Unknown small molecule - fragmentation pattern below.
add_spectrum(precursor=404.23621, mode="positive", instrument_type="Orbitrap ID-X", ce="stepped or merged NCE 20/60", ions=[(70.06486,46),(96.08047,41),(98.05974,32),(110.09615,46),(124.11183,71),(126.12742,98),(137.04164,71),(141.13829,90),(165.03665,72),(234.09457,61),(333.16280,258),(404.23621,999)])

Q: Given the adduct [M+H]+, what is the neutral mass? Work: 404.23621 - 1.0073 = 403.2289 Da.
Formula: C22H33N3O2S, -1.0 ppm, RDBE 8 (one of 33 candidates at 5 ppm).
Fragment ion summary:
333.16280 C18H25N2O2S+, loss of pyrrolidine (C4H9N)
234.09457 C13H16NOS+, loss of C9H18N2O
165.03665 C9H9OS+, loss of C13H25N3O
141.13829 C8H17N2+, loss of C14H17NO2S
137.04164 C8H9S+, loss of C14H25N3O2
126.12742 C8H16N+, loss of C14H18N2O2S
124.11183 C8H14N+, loss of C14H20N2O2S
Substructures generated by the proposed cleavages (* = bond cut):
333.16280 *C(=O)c1cc2c(s1)CCC(C(=O)NCCC1CCN(C)CC1)C2
234.09457 *C1CCc2sc(C(=O)N3CCCC3)cc2C1
141.13829 *NCCC1CCN(C)CC1
137.04164 *c1cc2c(s1)CCC(*)C2
Spectrum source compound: CN1CCC(CCNC(=O)C2CCc3sc(C(=O)N4CCCC4)cc3C2)CC1, C22H33N3O2S.
